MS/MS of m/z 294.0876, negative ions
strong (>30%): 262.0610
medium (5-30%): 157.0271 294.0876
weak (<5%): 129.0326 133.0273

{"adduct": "[M-H]-", "formula": "C16H13N3O3", "fragments": "262.0610 C15H8N3O2-, 157.0271 C8H3N3O-, 129.0326 C7H3N3-", "neutral_losses": "CH4O (methanol) to 262.0610", "rdbe": "12", "name": "mebendazole", "smiles": "COC(=O)Nc1nc2ccc(C(=O)c3ccccc3)cc2[nH]1", "instrument": "Orbitrap ID-X", "collision_energy": "NCE 20/60 merged"}
